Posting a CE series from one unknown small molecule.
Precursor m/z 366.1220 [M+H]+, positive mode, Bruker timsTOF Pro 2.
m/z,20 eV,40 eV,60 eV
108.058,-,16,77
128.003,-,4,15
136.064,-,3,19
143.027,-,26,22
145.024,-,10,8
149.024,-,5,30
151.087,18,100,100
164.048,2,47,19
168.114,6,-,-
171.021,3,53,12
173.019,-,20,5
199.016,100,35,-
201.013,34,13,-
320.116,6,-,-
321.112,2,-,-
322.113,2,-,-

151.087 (C8H11N2O+) becomes the base peak at high energy, while 199.016 (C9H8ClO3+) holds that role at low energy.
Top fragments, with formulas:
199.016 C9H8ClO3+; 171.021 C8H8ClO2+; 151.087 C8H11N2O+; 149.024 C8H5O3+; 143.027 C7H8ClO+
Formula:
C17H20ClN3O4
Predicted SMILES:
COc1ccc(C(NC(=O)c2cc(C(C)C)n(C)n2)C(=O)O)cc1Cl
